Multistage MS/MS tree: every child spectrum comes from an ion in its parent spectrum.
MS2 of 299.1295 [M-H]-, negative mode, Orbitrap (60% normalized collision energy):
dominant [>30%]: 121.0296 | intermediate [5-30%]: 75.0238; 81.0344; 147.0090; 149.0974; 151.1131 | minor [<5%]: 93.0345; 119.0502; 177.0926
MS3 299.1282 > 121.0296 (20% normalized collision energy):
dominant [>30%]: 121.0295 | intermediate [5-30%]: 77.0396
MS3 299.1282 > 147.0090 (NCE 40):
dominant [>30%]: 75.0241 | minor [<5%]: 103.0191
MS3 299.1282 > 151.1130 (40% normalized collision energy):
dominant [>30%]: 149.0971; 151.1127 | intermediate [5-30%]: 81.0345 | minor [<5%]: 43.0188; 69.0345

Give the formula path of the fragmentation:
C18H19O4- -(C11H14O2)-> C7H5O2-
C18H19O4- -(C10H16O)-> C8H3O3-
C18H19O4- -(C8H4O3)-> C10H15O-
FORMULA	C18H20O4
SMILES	O=C(O)c1ccccc1C(=O)OC1CC2CC1C1CCCC21
